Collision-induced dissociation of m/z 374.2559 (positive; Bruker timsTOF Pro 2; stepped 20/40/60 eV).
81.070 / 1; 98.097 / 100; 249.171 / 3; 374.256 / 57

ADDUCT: [M+H]+
CANDIDATE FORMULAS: C15H34F3N5S (-0.2 ppm), C20H31N5O2 (+2.3 ppm), C15H29F2N9 (-7.4 ppm), C17H32F5N3 (-8.1 ppm), C18H30F3N5 (+8.8 ppm); 20 CHNOPSFCl formulas within 10 ppm
FORMULA: C20H31N5O2
FRAGMENTS: 249.171 C13H21N4O+, 98.097 C6H12N+
RDBE: 8
SMILES: CC1CN(C(C)C(=O)N2CCC(c3nccc(N4CCOCC4)n3)CC2)C1
NAME: 2-(3-methylazetidin-1-yl)-1-{4-[4-(morpholin-4-yl)pyrimidin-2-yl]piperidin-1-yl}propan-1-one
